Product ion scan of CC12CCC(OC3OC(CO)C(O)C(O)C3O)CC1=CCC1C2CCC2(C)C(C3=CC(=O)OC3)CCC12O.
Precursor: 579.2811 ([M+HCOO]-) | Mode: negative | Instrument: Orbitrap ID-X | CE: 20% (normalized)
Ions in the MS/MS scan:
<peaks>
44.9978 -> 100
59.0135 -> 25
89.0241 -> 53
101.0241 -> 18
119.0347 -> 29
143.0347 -> 16
179.0557 -> 52
579.2800 -> 33
</peaks>
